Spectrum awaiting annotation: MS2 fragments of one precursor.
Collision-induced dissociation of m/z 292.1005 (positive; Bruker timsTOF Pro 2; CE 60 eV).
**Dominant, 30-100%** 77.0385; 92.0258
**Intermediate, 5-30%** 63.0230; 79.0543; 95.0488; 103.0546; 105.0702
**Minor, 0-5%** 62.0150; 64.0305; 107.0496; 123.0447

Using [M+H]+, the arithmetic 292.1005 - 1.0073 gives 291.0932 Da for M.
31 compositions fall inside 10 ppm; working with C15H17NO3S (+1.1 ppm; RDBE 8).
Given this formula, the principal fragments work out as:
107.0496 C7H7O+, loss of C8H11NO2S
105.0702 C8H9+, loss of C7H9NO3S
103.0546 C8H7+, loss of C7H11NO3S
95.0488 C6H7O+, loss of C9H11NO2S
92.0258 C6H4O+, loss of C9H14NO2S
79.0543 C6H7+, loss of C9H11NO3S
77.0385 C6H5+, loss of C9H13NO3S; phenyl
63.0230 C5H3+, loss of C10H15NO3S
Cleavage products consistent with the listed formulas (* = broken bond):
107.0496 *c1ccc(OC)cc1
105.0702 *CCc1ccccc1
103.0546 *CCc1ccccc1
95.0488 *Oc1ccc(*)cc1
Spectrum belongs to 4-methoxy-N-(2-phenylethyl)benzene-1-sulfonamide (C15H17NO3S); structure given as c1(S(=O)(=O)NCCc2ccccc2)ccc(OC)cc1.
